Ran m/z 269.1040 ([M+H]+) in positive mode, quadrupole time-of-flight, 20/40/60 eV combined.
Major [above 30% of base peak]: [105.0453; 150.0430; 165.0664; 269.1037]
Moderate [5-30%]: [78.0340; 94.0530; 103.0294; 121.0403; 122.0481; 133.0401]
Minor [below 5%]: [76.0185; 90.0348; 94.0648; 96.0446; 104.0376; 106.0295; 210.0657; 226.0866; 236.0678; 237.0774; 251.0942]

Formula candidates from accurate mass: C11H21FO2S2 (+0.1 ppm), C14H12N4O2 (+2.6 ppm), C12H17N2O3P (-3.6 ppm), C9H18FN2O4P (-7.8 ppm); 21 CHNOPSFCl formulas within 10 ppm. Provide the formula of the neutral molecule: C14H12N4O2. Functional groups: amide; methoxy; nitrile; pyridine. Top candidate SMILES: COc1ccc(NC(=O)c2ccc(C#N)cn2)c(C)n1.
